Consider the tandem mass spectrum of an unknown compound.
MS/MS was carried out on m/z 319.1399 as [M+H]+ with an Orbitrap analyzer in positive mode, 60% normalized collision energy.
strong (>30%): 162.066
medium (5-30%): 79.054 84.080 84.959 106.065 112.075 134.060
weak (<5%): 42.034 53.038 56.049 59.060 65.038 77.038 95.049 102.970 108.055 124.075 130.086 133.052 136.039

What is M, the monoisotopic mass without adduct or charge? 318.1328. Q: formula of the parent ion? C15H19N4O4+. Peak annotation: 162.066 C8H8N3O+; 134.060 C8H8NO+; 130.086 C6H12NO2+; 112.075 C6H10NO+; 108.055 C5H6N3+; 106.065 C7H8N+; 84.080 C5H10N+; 79.054 C6H7+. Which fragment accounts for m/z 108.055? C5H6N3+. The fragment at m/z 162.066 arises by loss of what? C7H11NO3. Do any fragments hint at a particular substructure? 84.080 = tetrahydropyridinium (piperidine type). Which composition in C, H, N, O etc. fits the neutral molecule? C15H18N4O4. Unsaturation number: 9. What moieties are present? carboxylic acid; amide; piperidine; pyrazole; pyrimidine. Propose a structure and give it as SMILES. n1c(C)c(CC(=O)N2CCCC(C(=O)O)C2)c(=O)n2[nH]ccc12.
